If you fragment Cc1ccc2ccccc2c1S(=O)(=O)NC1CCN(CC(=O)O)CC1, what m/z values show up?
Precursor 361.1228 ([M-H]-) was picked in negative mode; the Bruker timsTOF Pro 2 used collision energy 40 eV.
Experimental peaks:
63.9625 (106, O2S-), 78.9735 (91, HNO2S-), 111.0923 (122, C6H11N2-), 127.0562 (73, C10H7-), 141.0714 (822, C11H9-), 155.0852 (165), 156.0819 (765), 157.0665 (290), 166.0664 (139), 176.0622 (226, C6H12N2O2S-), 180.0822 (74), 182.0977 (465), 187.0221 (391, C11H7OS-), 205.0332 (653, C11H9O2S-), 208.1136 (113), 220.0439 (999, C11H10NO2S-), 253.1715 (136), 260.0759 (423, C14H14NO2S-), 303.1178 (224, C16H19N2O2S-), 317.1330 (923, C17H21N2O2S-)
Collision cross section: 182.9
